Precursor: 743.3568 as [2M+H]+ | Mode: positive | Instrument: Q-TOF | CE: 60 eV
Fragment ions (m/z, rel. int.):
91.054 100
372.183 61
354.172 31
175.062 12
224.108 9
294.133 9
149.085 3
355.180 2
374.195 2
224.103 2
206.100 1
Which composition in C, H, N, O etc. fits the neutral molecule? C22H21N5O. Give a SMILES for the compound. Cc1cccc(N(Cc2ccccc2)C(=O)c2nc3nc(C)cc(C)n3n2)c1. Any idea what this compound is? N-benzyl-5,7-dimethyl-N-(3-methylphenyl)-[1,2,4]triazolo[1,5-a]pyrimidine-2-carboxamide.
